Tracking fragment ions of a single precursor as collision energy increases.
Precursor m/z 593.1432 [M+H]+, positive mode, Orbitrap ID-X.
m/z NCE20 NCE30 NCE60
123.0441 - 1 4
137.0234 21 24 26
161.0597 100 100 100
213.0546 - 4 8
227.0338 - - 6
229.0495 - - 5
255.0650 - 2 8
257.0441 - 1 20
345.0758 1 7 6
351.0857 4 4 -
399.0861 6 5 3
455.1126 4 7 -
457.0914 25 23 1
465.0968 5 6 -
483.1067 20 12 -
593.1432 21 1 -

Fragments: 483.1067 C28H19O8+; 457.0914 C26H17O8+; 257.0441 C14H9O5+; 161.0597 C10H9O2+; 137.0234 C7H5O3+
Formula: C34H24O10
Smiles: CC12CC(c3ccc(O)cc3O1)C13OC1(c1ccc(O)cc1O)Oc1cc(-c4cc5ccc(O)cc5o4)cc(O)c1C3C2=O
Name: Mulberrofuran q
